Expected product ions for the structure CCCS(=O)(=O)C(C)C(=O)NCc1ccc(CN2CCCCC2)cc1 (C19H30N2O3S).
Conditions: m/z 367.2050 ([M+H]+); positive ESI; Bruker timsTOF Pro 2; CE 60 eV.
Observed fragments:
MZ | Relative intensity | label
:-: | :-: | :-:
91.055 | 518 | C7H7+
104.063 | 347 | C8H8+
115.055 | 279 | C9H7+
117.071 | 1000 | C9H9+
118.076 | 646 | C9H10+
119.074 | 676 | C8H9N+
120.058 | 408 | 
129.071 | 232 | C10H9+
130.078 | 154 | C10H10+
131.086 | 815 | C10H11+
160.076 | 149 | C10H10NO+
175.100 | 213 | C11H13NO+
CCS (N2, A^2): 182.3
